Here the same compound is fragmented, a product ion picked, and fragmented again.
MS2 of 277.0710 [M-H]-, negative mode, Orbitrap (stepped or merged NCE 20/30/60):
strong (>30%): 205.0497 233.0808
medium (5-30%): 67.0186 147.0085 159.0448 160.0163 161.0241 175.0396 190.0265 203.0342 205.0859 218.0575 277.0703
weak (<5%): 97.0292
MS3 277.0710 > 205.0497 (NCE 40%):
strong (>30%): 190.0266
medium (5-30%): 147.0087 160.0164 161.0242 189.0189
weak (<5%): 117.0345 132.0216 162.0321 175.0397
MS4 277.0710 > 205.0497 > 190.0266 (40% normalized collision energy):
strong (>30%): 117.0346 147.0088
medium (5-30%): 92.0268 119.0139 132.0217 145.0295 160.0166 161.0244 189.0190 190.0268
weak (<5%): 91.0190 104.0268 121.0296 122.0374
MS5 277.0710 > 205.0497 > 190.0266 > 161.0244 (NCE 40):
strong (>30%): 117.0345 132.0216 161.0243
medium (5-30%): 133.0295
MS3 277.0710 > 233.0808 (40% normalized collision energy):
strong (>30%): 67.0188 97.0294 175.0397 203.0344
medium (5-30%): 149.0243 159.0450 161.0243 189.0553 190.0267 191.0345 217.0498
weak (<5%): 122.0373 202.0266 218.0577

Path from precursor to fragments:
C14H13O6- -(C3H4O2)-> C11H9O4- -(CH3)-> C10H6O4- -(CHO)-> C9H5O3-
C14H13O6- -(CO2)-> C13H13O4-
Question: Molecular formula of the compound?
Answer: C14H14O6
Question: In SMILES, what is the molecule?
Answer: COc1cc(OC)c2c(=O)cc(CCC(=O)O)oc2c1
